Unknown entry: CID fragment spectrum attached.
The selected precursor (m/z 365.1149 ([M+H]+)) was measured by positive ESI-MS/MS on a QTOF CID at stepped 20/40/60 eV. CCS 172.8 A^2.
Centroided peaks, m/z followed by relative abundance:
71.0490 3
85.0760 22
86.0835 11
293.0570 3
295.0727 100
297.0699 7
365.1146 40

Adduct [M+H]+ -> M = 365.1149 - 1.0073 = 364.1076 Da
Formula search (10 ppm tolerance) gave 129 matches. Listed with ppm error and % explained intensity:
C8H19F3N8OS2 +0.2 ppm, 100%
C11H21N6O4PS -1.8 ppm, 100%
C15H19F3N2O3S +2.1 ppm, 100%
Tie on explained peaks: C15H19F3N2O3S vs C8H19F3N8OS2. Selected C15H19F3N2O3S at +2.1 ppm, RDBE 6.
Sub-formulas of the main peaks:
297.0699 C13H14FN2O3S+, loss of C2H6F2
295.0727 C11H14F3N2O2S+, loss of C4H6O
293.0570 C11H12F3N2O2S+, loss of C4H8O
86.0835 C4H10N2+, loss of C11H10F3O3S
85.0760 C4H9N2+, loss of C11H11F3O3S
71.0490 C4H7O+, loss of C11H13F3N2O2S
Identification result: 2-methyl-1-{4-[2-(trifluoromethyl)benzenesulfonyl]piperazin-1-yl}propan-1-one (C15H19F3N2O3S) with SMILES CC(C)C(=O)N1CCN(S(=O)(=O)c2ccccc2C(F)(F)F)CC1.
